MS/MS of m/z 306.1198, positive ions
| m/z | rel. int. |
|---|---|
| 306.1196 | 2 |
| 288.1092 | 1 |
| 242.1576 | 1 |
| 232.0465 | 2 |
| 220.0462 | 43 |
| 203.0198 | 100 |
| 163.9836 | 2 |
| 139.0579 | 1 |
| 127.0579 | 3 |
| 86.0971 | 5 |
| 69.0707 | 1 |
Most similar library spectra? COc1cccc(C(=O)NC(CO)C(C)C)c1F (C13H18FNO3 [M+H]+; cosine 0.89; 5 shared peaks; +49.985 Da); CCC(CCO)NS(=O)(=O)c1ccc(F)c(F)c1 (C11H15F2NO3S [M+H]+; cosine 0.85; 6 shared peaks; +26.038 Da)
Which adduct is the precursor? [M+H]+
Give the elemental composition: C13H23NO3S2
Total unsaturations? 3
Enter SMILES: CC(C)C(CO)NS(=O)(=O)c1ccc(C(C)(C)C)s1
Common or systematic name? 5-tert-butyl-N-[(2S)-1-hydroxy-3-methylbutan-2-yl]thiophene-2-sulfonamide
Which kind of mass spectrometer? Bruker timsTOF Pro 2
Energy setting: 20 eV
Collision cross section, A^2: 170.7
